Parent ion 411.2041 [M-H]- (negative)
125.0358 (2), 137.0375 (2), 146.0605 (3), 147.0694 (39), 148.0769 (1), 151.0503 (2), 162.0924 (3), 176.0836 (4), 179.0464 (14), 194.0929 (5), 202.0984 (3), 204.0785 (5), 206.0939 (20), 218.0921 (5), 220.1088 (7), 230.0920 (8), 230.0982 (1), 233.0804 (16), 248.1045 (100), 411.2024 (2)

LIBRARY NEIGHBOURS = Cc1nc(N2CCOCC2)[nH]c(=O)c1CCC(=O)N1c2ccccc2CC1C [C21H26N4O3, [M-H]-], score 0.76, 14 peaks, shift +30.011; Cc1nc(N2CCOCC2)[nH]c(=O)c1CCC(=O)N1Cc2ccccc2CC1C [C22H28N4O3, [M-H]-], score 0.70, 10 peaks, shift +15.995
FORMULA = C22H28N4O4
FRAGMENTS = 248.1045 C12H14N3O3-; 230.0920 C12H12N3O2-; 220.1088 C11H14N3O2-; 206.0939 C10H12N3O2-; 147.0694 C7H7N4-
GROUPS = amide, methoxy, benzene ring, morpholine, pyrimidine
SMILES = COc1ccc2c(c1)CCCN2C(=O)CCc1c(C)nc(N2CCOCC2)[nH]c1=O
INSTRUMENT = Bruker timsTOF Pro 2
COLLISION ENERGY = 40 eV
CCS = 201.8
